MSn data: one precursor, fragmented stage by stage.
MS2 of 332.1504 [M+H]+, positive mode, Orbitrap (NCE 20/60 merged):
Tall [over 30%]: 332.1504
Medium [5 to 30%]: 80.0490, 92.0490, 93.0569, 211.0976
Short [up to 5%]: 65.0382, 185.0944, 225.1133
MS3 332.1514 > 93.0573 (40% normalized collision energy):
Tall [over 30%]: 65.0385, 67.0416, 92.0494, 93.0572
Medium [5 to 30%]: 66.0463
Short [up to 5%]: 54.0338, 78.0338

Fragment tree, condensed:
C19H18N5O+ -(C13H11N4O)-> C6H7N+
Identify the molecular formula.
C19H17N5O
Identified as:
4-METHYL-2-(PYRIDIN-3-YL)-8-[(PYRIDIN-4-YL)METHYL]-5H,6H,7H,8H-PYRIDO[2,3-D]PYRIMIDIN-7-ONE
Suggested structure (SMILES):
Cc1nc(-c2cccnc2)nc2c1CCC(=O)N2Cc1ccncc1
